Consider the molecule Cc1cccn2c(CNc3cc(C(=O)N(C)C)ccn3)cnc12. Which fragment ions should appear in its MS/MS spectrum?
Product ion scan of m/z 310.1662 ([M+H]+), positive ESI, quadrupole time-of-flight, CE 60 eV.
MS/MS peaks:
65.0385 4
72.0441 6 C3H6NO+
91.0541 4
92.0495 33 C6H6N+
104.0493 4
117.0580 5
119.0607 5 C7H7N2+
130.0525 5 C8H6N2+
131.0607 9 C8H7N2+
132.0672 5 C8H8N2+
133.0764 28 C8H9N2+
144.0685 15 C9H8N2+
145.0765 100 C9H9N2+
149.0710 5 C8H9N2O+
178.0981 4 C9H12N3O+
